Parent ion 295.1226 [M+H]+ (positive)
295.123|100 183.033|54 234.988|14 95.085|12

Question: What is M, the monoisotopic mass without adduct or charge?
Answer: 294.1150
Question: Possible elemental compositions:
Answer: C13H15F5N2 (-0.7 ppm), C13H18N4O2S (+0.9 ppm), C10H19FN4O3S (-2.9 ppm), C10H16F2N4O4 (+4.6 ppm); 15 CHNOPSFCl formulas within 5 ppm
Question: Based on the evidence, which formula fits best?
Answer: C13H18N4O2S
Question: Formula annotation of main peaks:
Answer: 183.033 C6H7N4OS+; 95.085 C7H11+
Question: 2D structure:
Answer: n1cc2c(nc1NC1CCC(O)C(C)C1)SCC(=O)N2
Question: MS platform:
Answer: Orbitrap ID-X
Question: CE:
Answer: NCE 20%
